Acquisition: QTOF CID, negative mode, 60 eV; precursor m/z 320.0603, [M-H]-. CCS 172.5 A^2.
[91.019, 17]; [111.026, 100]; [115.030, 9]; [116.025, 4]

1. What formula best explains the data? C15H13ClFN3O2
2. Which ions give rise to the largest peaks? 116.025 C6H2N3-; 115.030 C7H3N2-; 111.026 C6H4FO-; 91.019 C6H3O-
3. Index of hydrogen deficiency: 10
4. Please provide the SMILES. N#Cc1cnc(NCC(O)COc2ccc(F)cc2)c(Cl)c1
